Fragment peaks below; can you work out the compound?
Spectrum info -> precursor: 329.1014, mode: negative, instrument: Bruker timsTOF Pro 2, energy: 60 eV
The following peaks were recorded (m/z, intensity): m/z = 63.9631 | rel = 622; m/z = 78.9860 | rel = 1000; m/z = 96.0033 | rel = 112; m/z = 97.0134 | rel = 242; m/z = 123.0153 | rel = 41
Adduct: [M-H]-
Formula: C14H22N2O3S2
Groups: urea, thiophene
Smiles: Cc1ccsc1CNC(=O)N1CCCC(S(C)(=O)=O)CC1
